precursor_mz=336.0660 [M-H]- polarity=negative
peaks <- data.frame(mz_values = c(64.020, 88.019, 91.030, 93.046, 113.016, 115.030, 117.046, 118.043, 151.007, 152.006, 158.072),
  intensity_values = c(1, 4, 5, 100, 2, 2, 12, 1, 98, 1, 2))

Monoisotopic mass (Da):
337.0730
Anyone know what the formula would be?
C17H12ClN5O
Substructures:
amide; nitrile; benzene ring; pyridine; pyrazole; aryl chloride
Any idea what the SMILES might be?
C(=O)(Nc1ccc(Cl)c(C#N)c1)c1cnn(-c2ccccn2)c1C
MS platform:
Bruker timsTOF Pro 2
Which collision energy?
60 eV
CCS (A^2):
181.8
